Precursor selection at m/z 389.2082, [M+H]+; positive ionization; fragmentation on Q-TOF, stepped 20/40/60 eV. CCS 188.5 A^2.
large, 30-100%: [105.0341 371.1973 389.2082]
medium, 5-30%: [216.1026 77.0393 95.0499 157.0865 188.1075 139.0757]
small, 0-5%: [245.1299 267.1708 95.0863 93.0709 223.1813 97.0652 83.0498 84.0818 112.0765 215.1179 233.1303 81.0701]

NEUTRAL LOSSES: H2O (water) to 371.1973
FORMULA: C21H28N2O5
SMILES: O=C(NCC(C(=O)O)C1CCOCC1)C1CCCN(C(=O)c2ccccc2)C1
